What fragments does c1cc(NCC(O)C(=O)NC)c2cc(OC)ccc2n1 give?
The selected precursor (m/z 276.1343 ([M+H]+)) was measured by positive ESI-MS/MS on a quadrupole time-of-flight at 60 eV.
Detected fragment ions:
117.058 423 C8H7N+
143.062 123 C9H7N2+
144.069 488 C9H8N2+
145.053 158 C9H7NO+
145.077 967 C9H9N2+
156.069 179 C10H8N2+
159.068 319 C10H9NO+
172.064 290 C10H8N2O+
173.072 728 C10H9N2O+
187.087 999 C11H11N2O+
